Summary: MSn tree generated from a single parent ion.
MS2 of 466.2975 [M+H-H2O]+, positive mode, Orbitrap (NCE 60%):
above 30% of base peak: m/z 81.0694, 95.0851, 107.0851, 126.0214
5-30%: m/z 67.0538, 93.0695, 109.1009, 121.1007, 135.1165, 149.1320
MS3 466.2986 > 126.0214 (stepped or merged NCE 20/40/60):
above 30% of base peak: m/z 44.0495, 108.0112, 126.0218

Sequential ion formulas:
C26H44NO4S+ -(C24H36O)-> C2H8NO3S+
Write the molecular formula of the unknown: C26H45NO5S
Any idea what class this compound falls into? Steroids and steroid derivatives
Biosynthetic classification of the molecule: Terpenoids; Steroids
Identified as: Taurolithocholic acid
Canonical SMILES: CC(CCC(=O)NCCS(=O)(=O)O)C1CCC2C3CCC4CC(O)CCC4(C)C3CCC12C
